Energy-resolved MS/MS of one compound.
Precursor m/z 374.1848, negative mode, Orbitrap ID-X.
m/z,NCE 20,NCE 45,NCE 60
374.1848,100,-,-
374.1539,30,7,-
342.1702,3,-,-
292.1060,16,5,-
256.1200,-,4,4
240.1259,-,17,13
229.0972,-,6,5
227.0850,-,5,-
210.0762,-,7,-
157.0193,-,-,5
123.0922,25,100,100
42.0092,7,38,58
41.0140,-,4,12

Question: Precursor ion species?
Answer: [M-H]-
Question: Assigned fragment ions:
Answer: 292.1060 C12H14N5O4-
Question: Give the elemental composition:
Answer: C18H25N5O4
Question: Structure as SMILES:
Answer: COc1cc(C(=O)NCc2nnnn2C2CCCCC2)cc(OC)c1OC
